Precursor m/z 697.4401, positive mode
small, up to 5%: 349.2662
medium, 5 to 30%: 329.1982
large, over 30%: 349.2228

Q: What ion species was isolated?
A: [2M+H]+
Q: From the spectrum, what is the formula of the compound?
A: C18H28N4O3
Q: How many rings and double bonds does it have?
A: 7
Q: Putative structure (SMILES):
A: n1(C(C)(C)C)cc(C(=O)N2CCC3OCCN(C(C)=O)C3C2)c(C)n1
Q: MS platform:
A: Bruker timsTOF Pro 2
Q: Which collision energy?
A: 20 eV
Q: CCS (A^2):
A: 251.7
